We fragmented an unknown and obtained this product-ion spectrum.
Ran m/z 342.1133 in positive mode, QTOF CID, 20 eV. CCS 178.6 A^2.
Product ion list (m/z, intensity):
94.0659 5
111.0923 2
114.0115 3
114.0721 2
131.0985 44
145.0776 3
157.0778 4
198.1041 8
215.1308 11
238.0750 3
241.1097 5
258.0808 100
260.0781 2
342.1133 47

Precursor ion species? [M+H]+
Formula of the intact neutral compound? C14H17ClFN5O2
Annotated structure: Cc1nc(CN2CC(F)CC2CNC(=O)c2cc(Cl)c[nH]2)no1
